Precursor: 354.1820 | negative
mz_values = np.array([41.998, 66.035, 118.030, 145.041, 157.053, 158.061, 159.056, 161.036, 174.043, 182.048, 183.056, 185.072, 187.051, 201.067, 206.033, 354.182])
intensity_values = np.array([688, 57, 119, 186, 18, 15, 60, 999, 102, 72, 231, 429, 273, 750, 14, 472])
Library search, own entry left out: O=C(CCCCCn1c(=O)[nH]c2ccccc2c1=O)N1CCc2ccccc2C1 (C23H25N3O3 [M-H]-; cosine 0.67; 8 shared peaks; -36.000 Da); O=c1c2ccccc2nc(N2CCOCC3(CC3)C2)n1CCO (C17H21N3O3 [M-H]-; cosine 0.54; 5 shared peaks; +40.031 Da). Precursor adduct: [M-H]-. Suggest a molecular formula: C20H25N3O3. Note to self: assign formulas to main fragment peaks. 201.067 C11H9N2O2-, 187.051 C10H7N2O2-, 185.072 C11H9N2O-, 161.036 C8H5N2O2-, 41.998 CNO-. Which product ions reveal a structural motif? 41.998 = cyanate. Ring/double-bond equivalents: 10. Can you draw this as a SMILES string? O=C(CCCn1c(=O)[nH]c2ccccc2c1=O)NCCC1=CCCCC1. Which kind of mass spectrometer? Orbitrap ID-X, MSn scans merged into one pseudo-MS2. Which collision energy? NCE 20/40/60 merged.
